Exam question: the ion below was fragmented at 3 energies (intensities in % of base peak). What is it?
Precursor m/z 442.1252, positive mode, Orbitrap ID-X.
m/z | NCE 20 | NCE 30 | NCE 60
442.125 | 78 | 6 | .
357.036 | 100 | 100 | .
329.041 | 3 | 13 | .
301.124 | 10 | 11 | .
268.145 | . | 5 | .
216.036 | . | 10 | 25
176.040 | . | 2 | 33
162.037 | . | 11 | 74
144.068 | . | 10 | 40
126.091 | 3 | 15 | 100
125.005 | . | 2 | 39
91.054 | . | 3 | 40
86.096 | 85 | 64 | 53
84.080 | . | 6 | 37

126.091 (C7H12NO+) becomes the base peak at high energy, while 357.036 (C17H13N2O3S2+) holds that role at low energy.
Precursor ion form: [M+H]+
List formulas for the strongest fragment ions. 357.036 C17H13N2O3S2+, 329.041 C16H13N2O2S2+, 216.036 C11H8N2OS+, 176.040 C9H8N2S+, 144.068 C9H8N2+, 126.091 C7H12NO+, 125.005 C6H5OS+, 86.096 C5H12N+
Give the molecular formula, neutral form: C22H23N3O3S2
Structural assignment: O=C(CSc1nc(-c2ccccc2)[nH]c1S(=O)(=O)c1ccccc1)N1CCCCC1
